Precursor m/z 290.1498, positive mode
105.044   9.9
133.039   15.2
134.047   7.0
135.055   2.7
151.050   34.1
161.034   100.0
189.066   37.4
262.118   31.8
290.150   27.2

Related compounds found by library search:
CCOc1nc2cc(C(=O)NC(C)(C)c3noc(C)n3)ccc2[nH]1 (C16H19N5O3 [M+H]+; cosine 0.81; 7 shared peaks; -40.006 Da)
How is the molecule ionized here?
[M+H]+
Elemental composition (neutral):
C15H19N3O3
Precursor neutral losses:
C2H4 (ethylene) to 262.118
Molecular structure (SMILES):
c12cc(C(=O)NCC3CCCO3)ccc1nc(OCC)[nH]2
MS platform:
Orbitrap ID-X
CE:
NCE 20/30/60 merged
